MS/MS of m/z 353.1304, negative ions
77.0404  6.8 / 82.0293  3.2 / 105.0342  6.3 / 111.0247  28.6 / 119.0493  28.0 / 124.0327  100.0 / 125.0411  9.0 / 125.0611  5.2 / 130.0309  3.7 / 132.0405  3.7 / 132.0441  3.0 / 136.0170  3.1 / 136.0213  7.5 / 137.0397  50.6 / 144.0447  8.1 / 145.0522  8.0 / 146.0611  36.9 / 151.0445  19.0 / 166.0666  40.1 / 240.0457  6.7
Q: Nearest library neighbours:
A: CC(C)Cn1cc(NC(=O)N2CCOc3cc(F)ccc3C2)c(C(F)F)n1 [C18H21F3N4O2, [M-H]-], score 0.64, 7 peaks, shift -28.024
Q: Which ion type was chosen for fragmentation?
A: [M-H]-
Q: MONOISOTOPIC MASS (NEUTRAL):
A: 354.1380
Q: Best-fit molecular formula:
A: C20H19FN2O3
Q: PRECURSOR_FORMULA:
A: C20H18FN2O3-
Q: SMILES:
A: O=C(NC1CC1)c1ccc(C(=O)N2CCOc3ccc(F)cc3C2)cc1
Q: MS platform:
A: Bruker timsTOF Pro 2
Q: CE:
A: 60 eV
Q: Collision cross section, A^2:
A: 193.3
